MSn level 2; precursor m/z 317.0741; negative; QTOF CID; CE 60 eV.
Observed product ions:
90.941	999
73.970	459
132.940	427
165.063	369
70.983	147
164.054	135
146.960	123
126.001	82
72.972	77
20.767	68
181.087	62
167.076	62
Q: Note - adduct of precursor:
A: [M-H]-
Q: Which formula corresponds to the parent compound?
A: C13H19ClN2O3S
Q: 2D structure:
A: CC(C)(C)C1OCCC1CNC(=O)c1snc(O)c1Cl
